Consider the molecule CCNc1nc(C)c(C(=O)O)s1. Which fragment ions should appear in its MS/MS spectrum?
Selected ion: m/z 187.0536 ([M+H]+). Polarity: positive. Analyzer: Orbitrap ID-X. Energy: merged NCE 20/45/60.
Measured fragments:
m/z: 44.9792 rel: 8; m/z: 73.0104 rel: 16; m/z: 88.0214 rel: 9; m/z: 112.0089 rel: 8 annotation: C4H4N2S+; m/z: 115.0324 rel: 20 annotation: C4H7N2S+; m/z: 158.0144 rel: 7 annotation: C5H6N2O2S+; m/z: 159.0221 rel: 23 annotation: C5H7N2O2S+; m/z: 187.0533 rel: 100 annotation: C7H11N2O2S+
